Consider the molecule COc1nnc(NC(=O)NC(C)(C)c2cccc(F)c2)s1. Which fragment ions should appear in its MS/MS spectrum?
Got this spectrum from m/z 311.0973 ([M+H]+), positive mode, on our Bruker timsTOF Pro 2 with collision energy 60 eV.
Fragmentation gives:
SHORT, ≤ 5 %:
75.004 83.029 85.970 [C2NOS+] 132.017 137.077 [C9H10F+] 158.004
MEDIUM, 5–30 %:
72.986 [CHN2S+] 75.001 [CH3N2S+] 114.997 132.024
TALL, > 30 %:
90.001 99.997 [C2H2N3S+] 109.045 [C7H6F+] 117.000
